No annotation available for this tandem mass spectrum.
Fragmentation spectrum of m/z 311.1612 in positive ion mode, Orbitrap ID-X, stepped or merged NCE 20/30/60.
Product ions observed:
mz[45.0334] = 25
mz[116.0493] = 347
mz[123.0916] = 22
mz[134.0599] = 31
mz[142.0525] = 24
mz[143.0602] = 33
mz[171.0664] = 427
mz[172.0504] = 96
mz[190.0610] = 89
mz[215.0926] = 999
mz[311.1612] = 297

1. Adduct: [M+H]+
2. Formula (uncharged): C16H18N6O
3. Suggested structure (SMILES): Cc1cc(C)n(CCNC(=O)c2cc(-c3ccccn3)n[nH]2)n1
